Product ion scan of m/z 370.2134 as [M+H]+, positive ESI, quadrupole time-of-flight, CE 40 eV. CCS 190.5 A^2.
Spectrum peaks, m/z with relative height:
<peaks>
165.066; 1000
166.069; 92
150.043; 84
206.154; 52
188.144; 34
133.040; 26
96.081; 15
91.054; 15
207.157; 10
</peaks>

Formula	C21H27N3O3
Smiles	c1cccc(CC2(CO)CCCN(C(=O)Nc3ccc(OC)nc3C)C2)c1
